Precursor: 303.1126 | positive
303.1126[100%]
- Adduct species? [M+H]+
- Neutral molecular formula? C19H14N2O2
- Ion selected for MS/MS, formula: C19H15N2O2+
- Instrument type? Orbitrap ID-X
- Energy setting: 20% (normalized)
